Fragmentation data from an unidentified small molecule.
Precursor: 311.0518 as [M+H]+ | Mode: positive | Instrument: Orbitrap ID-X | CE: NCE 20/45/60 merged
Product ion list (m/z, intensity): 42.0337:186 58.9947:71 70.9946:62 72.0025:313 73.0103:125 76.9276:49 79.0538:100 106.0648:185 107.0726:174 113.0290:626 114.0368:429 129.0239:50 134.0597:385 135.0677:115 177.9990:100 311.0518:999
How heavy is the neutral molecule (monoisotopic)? 310.0446
What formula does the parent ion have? C13H15N2O3S2+
Fragment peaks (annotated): 177.9990 C5H8NO2S2+; 135.0677 C8H9NO+; 134.0597 C8H8NO+; 114.0368 C5H8NS+; 113.0290 C5H7NS+; 107.0726 C7H9N+; 106.0648 C7H8N+; 79.0538 C6H7+
Peak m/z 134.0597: C8H8NO+
Which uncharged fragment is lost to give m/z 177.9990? C8H7NO
Formula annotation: C13H14N2O3S2
Sum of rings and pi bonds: 8
Can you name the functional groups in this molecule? aniline nitrogen, sulfonamide, benzene ring, thiazole
What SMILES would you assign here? Cc1nc(C)c(S(=O)(=O)Nc2ccc3c(c2)COC3)s1
